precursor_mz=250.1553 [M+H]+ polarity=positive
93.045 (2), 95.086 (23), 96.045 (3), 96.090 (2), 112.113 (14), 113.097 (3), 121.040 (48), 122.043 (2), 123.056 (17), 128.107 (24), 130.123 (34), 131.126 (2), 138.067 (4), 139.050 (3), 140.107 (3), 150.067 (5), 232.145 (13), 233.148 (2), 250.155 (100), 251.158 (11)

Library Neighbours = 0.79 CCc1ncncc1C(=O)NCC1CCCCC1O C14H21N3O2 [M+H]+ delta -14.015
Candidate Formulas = C13H19N3O2 (+1.2 ppm), C10H20FN3O3 (-3.4 ppm), C8H20ClN7 (+4.6 ppm), C12H24ClNO2 (-6.2 ppm); 5 CHNOPSFCl formulas within 10 ppm
Formula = C13H19N3O2
Fragments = 130.123 C7H16NO+, 128.107 C7H14NO+, 123.056 C6H7N2O+, 121.040 C6H5N2O+, 95.086 C7H11+
Groups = amide; alcohol; pyrrolidine; pyrimidine
Smiles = C1(CC)(CO)CCCN1C(=O)c1cncnc1C
Instrument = Bruker timsTOF Pro 2
Collision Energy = 20 eV
Ccs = 158.2
